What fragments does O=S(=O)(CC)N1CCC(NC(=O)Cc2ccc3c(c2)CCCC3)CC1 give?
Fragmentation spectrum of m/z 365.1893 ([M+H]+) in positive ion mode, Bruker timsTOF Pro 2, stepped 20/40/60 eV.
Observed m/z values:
intense: [145.102 [C11H13+], 365.190 [C19H29N2O3S+], 193.101]
moderate: [176.075 [C7H14NO2S+], 117.070 [C9H9+], 84.081 [C5H10N+], 122.028 [C3H8NO2S+], 130.078 [C10H10+], 105.070 [C8H9+]]
faint: [91.055 [C7H7+], 115.055 [C9H7+], 195.098, 129.070 [C10H9+]]
Collision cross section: 190.5
